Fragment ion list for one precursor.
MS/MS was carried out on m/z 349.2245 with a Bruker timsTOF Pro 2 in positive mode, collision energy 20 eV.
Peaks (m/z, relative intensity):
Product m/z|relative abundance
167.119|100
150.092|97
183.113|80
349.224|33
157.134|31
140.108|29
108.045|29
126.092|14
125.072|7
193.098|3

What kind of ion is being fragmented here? [M+H]+. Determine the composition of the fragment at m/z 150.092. C9H12NO+. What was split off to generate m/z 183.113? C9H14N2O. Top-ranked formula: C18H28N4O3. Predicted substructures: amide, urea, pyridine. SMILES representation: CCCOc1ccc(CNC(=O)NC2CCC(C(=O)NC)CC2)cn1.
